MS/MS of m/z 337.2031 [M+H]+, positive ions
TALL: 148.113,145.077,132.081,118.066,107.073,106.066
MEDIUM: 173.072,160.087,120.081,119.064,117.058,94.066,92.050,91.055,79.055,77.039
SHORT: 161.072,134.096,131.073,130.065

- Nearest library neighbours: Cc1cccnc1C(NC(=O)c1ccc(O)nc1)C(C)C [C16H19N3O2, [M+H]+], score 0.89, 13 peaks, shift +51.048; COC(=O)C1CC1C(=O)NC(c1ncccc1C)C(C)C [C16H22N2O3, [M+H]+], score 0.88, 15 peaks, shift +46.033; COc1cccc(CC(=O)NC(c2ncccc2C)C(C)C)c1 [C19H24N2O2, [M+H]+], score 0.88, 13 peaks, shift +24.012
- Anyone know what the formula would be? C20H24N4O
- What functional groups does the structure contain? secondary amine, pyridine, pyrimidine
- Enter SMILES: Cc1cccnc1C(NCc1cc(=O)n2cccc(C)c2n1)C(C)C
- MS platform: Bruker timsTOF Pro 2
- Which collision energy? 60 eV
- CCS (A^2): 182.2
